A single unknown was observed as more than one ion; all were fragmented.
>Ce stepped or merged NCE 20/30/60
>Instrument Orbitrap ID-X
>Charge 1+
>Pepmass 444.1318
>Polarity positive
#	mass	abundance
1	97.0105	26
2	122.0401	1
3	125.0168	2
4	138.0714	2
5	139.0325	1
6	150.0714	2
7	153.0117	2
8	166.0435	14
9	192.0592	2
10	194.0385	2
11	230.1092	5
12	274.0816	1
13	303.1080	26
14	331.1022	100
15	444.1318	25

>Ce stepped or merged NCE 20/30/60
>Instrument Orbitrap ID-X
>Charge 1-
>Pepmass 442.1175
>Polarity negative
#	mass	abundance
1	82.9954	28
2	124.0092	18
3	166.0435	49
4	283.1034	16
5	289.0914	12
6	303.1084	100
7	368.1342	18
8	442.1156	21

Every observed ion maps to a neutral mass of 443.1245 from 444.1318 as [M+H]+, 443.1248 from 442.1175 as [M-H]-.
{"formula": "C21H22FN5OS2", "fragments": "from the [M-H]- precursor, 303.1084 C15H16FN4S-, 289.0914 C14H14FN4S-, 82.9954 C4H3S-", "smiles": "O=C(CSc1cc(N2CCN(c3ccccc3F)CC2)ncn1)NCc1cccs1"}
